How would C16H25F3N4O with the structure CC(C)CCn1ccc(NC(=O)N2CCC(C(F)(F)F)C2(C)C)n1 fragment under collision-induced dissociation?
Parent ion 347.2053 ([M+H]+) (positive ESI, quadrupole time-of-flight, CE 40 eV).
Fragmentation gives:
[110.036,45] "C4H4N3O+";[111.061,12];[128.088,100] "C7H11FN+";[131.067,14] "C7H9F2+";[148.094,42] "C7H12F2N+";[152.069,10] "C6H9F3N+";[154.135,7] "C8H16N3+";[168.100,73] "C7H13F3N+";[180.114,84] "C9H14N3O+"
CCS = 184.6
